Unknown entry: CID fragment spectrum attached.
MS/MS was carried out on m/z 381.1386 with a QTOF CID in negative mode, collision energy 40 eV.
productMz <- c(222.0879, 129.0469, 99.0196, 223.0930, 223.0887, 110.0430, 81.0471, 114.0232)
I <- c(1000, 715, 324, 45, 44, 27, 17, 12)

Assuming [M+HCOO]-, what neutral mass results? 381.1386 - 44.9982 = 336.1404 Da.
Got 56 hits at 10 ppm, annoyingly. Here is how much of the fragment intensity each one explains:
C9H18F2N10S -0.2 ppm, 100%
C11H16N10O3 -0.9 ppm, 100%
C13H19F3N4O3 -1.6 ppm, 100%
C16H18F2N4O2 +1.8 ppm, 100%
The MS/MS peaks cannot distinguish C13H19F3N4O3 from C11H16N10O3. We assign C13H19F3N4O3 (-1.6 ppm error, RDBE 5).
With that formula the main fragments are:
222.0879 C10H12N3O3-, loss of C4H8F3NO2
129.0469 C5H6FN2O-, loss of C9H14F2N2O4
99.0196 C3H3N2O2-, loss of C11H17F3N2O3
Which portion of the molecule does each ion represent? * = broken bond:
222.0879 *C(=O)CNC(=O)NC(C)c1c(C)noc1C
99.0196 *NC(=O)NCC(*)=O
We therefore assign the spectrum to Cc1noc(C)c1C(C)NC(=O)NCC(=O)N(C)CC(F)(F)F, a compound of formula C13H19F3N4O3.
WARNING: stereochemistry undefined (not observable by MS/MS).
